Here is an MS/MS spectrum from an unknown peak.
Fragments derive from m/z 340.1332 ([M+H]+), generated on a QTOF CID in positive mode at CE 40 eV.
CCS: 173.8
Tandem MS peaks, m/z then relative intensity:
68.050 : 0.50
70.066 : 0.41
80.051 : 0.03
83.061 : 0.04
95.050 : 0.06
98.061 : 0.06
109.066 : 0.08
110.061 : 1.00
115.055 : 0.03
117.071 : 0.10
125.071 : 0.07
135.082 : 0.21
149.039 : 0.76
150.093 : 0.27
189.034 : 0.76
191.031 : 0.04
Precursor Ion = C15H22N3O4S+
Diagnostic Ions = 70.066 = pyrrolinium (proline/pyrrolidine immonium)
Formula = C15H21N3O4S
Rdbe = 7
Groups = sulfonamide; pyrrolidine; furan
Smiles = Cc1ccc(C2CCCN2S(=O)(=O)NCc2c(C)noc2C)o1
